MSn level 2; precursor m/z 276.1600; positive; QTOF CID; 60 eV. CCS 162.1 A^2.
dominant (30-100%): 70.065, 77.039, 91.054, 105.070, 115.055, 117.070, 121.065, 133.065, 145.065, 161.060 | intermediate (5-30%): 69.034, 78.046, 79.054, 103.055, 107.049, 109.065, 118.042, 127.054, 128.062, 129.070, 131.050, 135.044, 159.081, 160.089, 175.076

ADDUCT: [M+H]+
DIAGNOSTIC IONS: 91.054 = benzyl/tropylium, 77.039 = phenyl, 70.065 = pyrrolinium (proline/pyrrolidine immonium)
FORMULA: C16H21NO3
SMILES: COc1ccc(OC)c(C2CCCN2C(=O)C2CC2)c1
